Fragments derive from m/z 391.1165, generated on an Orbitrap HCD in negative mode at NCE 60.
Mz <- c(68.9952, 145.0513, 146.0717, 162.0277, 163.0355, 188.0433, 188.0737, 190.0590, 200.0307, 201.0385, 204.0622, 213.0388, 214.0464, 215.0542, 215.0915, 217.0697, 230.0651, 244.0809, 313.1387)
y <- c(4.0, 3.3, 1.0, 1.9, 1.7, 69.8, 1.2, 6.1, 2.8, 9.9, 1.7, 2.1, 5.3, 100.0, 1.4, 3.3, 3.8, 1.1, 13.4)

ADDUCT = [M-H]-
FORMULA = C14H19F3N6O2S
FRAGMENTS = 313.1387 C13H16F3N6-, 145.0513 C7H5N4-, 68.9952 CF3-
GROUPS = sulfonamide, pyrrolidine, trifluoromethyl
SMILES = Cc1c(NCC2CCCN2S(C)(=O)=O)nn2c(C(F)(F)F)nnc2c1C
